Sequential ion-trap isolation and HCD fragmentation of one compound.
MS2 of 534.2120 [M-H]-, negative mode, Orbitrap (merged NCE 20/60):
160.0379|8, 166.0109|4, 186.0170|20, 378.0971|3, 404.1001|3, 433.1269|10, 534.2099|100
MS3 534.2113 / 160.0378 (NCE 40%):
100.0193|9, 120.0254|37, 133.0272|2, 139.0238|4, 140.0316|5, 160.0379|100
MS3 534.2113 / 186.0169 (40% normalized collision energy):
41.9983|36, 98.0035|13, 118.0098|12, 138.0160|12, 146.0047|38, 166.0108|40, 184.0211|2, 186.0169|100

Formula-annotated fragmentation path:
C29H27F3N5O2-, minus C22H22N4O2 gives C7H5F3N-
C29H27F3N5O2-, minus C21H24N4O gives C8H3F3NO-
1. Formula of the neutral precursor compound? C29H28F3N5O2
2. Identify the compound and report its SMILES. Cc1ccc(C(=O)Nc2cccc(C(F)(F)F)c2)cc1-c1ccc2nc(NCCN3CCOCC3)ncc2c1
3. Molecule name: AMG-47a
